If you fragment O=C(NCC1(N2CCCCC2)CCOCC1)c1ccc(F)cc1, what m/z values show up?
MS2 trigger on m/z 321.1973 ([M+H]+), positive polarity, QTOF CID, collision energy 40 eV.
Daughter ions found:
m/e = 79.054 86.097 95.030 96.081 97.065 123.025 140.051 206.098 236.109
I(rel) = 2 25 7 3 23 100 4 3 2
Collision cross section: 175.4
